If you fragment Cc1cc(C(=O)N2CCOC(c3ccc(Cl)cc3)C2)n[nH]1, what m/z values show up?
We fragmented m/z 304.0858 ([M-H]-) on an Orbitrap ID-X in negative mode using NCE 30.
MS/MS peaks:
strong (>30%): 81.0453 [C4H5N2-] 125.0351 153.0107 [C8H6ClO-]
medium (5-30%): 41.9981 [CNO-] 146.0717 [C8H8N3-] 150.0667 [C7H8N3O-]
weak (<5%): 66.0344 [C4H4N-] 107.0610
